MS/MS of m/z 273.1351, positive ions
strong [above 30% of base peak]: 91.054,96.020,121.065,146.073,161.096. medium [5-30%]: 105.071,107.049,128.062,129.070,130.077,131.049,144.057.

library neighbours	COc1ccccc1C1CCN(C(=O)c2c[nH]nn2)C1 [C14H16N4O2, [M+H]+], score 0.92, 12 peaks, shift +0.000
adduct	[M+H]+
candidate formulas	C6H18ClFN8O (+0.8 ppm), C14H16N4O2 (+1.8 ppm), C9H17ClN8 (+5.0 ppm), C13H20O6 (+6.7 ppm); 20 CHNOPSFCl formulas within 10 ppm
formula	C14H16N4O2
fragments	121.065 C8H9O+; 96.020 C3H2N3O+; 91.054 C7H7+
smiles	c1(C(=O)N2CCC(c3ccc(OC)cc3)C2)cn[nH]n1
name	4-[3-(4-methoxyphenyl)pyrrolidine-1-carbonyl]-1H-1,2,3-triazole
instrument	Bruker timsTOF Pro 2
collision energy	40 eV
ccs	166.6
